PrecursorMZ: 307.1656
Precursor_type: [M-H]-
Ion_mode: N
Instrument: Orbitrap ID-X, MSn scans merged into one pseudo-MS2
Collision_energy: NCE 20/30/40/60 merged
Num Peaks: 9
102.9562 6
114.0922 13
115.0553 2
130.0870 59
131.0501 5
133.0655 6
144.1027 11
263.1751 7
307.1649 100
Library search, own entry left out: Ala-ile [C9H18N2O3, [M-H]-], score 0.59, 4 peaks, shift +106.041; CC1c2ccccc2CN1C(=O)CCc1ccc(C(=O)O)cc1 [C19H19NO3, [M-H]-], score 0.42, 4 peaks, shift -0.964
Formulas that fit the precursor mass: C16H24N2O4 (-2.4 ppm), C16H27ClF2O (+3.3 ppm), C16H30ClFS (-3.9 ppm), C15H27F2O2P (+3.9 ppm); 10 CHNOPSFCl formulas within 5 ppm
Empirical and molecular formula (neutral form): C16H24N2O4
Is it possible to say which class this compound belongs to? Hybrid peptides
Structural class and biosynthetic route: Amino acids and Peptides / Small peptides / Dipeptides
SMILES: CC(C)CC(NC(=O)C(O)C(N)Cc1ccccc1)C(=O)O
Which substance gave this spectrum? Bestatin
